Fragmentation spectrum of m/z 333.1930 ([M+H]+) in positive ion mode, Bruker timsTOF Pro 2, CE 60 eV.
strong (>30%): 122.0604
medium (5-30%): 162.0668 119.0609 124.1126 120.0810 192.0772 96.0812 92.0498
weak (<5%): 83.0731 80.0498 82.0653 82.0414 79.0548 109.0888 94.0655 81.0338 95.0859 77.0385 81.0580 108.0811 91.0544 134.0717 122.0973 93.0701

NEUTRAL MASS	332.1848
PRECURSOR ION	C17H25N4O3+
FRAGMENTS	162.0668 C8H8N3O+; 124.1126 C8H14N+; 122.0604 C7H8NO+; 120.0810 C8H10N+; 119.0609 C7H7N2+
FORMULA	C17H24N4O3
RDBE	8
GROUPS	alcohol, urea, piperidine, pyrimidine
SMILES	O=C(NCc1ncc2c(n1)CCOC2)N1CCCC(O)(C2CC2)C1
NAME	3-cyclopropyl-3-hydroxy-N-({5H,7H,8H-pyrano[4,3-d]pyrimidin-2-yl}methyl)piperidine-1-carboxamide
